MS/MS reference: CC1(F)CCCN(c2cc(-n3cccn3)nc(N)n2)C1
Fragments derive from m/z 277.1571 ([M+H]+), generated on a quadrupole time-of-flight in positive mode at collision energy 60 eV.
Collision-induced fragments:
69.045:25 77.039:29 79.029:22 79.054:29 92.050:57 118.040:23 119.061:100 120.081:25 132.069:60 147.093:39 170.071:22 189.089:30
